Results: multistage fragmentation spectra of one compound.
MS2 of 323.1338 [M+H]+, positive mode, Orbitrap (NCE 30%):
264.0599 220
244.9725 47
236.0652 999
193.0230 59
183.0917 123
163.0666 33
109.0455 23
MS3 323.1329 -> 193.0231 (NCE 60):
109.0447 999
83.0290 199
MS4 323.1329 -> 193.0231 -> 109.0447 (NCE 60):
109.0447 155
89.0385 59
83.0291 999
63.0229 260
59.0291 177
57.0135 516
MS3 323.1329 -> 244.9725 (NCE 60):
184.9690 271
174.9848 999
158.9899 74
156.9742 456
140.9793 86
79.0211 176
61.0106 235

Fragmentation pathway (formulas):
C15H20FN4OS+ -(C6H14N2O)-> C9H6FN2S+ -(C2N2S)-> C7H6F+
FORMULA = C15H19FN4OS
SMILES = CC(C)NC(=O)CN(C)c1nnc(Cc2ccc(F)cc2)s1
